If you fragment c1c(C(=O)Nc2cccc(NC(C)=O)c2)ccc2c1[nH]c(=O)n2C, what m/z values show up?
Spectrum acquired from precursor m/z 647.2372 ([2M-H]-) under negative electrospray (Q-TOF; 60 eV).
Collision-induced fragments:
# > 30 %
281.105 [C15H13N4O2-]
# 5–30 %
147.056 [C8H7N2O-]
